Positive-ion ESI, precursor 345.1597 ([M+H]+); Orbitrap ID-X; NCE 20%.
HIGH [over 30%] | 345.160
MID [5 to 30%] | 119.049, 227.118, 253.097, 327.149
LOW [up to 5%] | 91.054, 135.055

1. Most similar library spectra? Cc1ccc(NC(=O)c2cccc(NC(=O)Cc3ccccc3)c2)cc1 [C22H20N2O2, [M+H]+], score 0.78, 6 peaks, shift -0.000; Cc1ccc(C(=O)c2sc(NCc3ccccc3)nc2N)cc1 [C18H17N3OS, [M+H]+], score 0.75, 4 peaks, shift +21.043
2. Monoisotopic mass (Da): 344.1525
3. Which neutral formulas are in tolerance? C22H20N2O2 (-0.2 ppm), C14H21F5N2O2 (+0.3 ppm), C14H30ClFN2S2 (+0.4 ppm), C11H25FN4O5S (-1.6 ppm), C17H21ClN6 (+2.3 ppm); 32 CHNOPSFCl formulas within 5 ppm
4. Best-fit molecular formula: C22H20N2O2
5. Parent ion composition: C22H21N2O2+
6. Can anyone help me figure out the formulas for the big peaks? 327.149 C22H19N2O+, 253.097 C15H13N2O2+, 227.118 C14H15N2O+, 119.049 C8H7O+
7. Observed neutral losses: H2O (water) to 327.149; C7H8 (toluene) to 253.097
8. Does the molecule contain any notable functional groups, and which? amide; benzene ring
9. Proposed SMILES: Cc1ccccc1C(=O)Nc1cccc(NC(=O)Cc2ccccc2)c1
